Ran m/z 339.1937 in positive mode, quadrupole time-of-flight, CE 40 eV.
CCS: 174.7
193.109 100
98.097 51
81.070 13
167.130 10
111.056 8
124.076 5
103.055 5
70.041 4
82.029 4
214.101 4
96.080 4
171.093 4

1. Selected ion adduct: [M+H]+
2. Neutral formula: C18H22N6O
3. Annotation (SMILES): N#Cc1cccc(CCNC(=O)N2CCCC(Cn3ccnn3)C2)c1
